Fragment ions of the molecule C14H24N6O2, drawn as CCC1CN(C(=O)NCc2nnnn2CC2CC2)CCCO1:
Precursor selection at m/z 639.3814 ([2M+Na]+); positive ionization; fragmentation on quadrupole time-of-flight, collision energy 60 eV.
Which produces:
• 202.0709:8 [C7H9N5NaO+]
• 234.1215:8
• 277.1385:8 [C10H18N6NaO2+]
• 331.1859:100 [C14H24N6NaO2+]
CCS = 243.9
